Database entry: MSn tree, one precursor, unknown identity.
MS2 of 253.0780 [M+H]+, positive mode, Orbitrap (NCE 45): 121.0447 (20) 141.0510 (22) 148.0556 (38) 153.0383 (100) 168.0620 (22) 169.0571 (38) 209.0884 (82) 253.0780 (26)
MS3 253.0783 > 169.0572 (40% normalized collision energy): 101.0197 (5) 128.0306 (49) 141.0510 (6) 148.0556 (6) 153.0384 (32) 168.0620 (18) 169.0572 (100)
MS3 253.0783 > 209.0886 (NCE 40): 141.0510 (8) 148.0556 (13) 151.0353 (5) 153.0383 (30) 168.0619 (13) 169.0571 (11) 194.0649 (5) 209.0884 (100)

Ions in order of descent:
C12H11F2N2O2+ -(CO2)-> C11H11F2N2+
{"formula": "C12H10F2N2O2", "smiles": "Cc1nn(-c2ccc(F)cc2F)c(C)c1C(=O)O"}
